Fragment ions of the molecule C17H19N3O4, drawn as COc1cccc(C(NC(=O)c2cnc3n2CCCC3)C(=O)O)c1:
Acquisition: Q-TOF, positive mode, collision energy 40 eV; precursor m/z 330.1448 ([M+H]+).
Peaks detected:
81.045	5
121.065	11
122.084	22
123.092	44
149.071	22
151.087	6
162.056	10
166.098	35
167.092	6
176.083	8
228.126	4
241.128	9
242.136	4
267.115	9
269.117	5
270.124	5
271.132	8
284.140	100
286.156	41
330.146	5
